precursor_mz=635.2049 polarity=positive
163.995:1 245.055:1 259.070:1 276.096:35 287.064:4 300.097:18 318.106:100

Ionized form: [2M+H]+
Which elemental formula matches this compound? C13H14F3N3O3
Anyone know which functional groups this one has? amide; lactam; pyrrolidine; trifluoromethyl
What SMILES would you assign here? CN1CC2CCC(CC1=O)N2C(=O)c1ncoc1C(F)(F)F
Common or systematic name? rac-(1R,6S)-3-methyl-9-[5-(trifluoromethyl)-1,3-oxazole-4-carbonyl]-3,9-diazabicyclo[4.2.1]nonan-4-one
Instrument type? Bruker timsTOF Pro 2
Energy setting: stepped 20/40/60 eV
CCS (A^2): 223.4
